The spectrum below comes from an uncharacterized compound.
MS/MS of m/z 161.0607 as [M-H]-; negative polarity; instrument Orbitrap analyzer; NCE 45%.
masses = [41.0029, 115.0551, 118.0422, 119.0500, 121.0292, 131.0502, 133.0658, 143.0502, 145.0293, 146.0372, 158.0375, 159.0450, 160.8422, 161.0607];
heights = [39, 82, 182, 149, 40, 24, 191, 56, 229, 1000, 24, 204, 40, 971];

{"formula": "C10H10O2", "smiles": "O=C1CCCc2c(O)cccc21", "name": "5-Hydroxy-1-tetralone"}
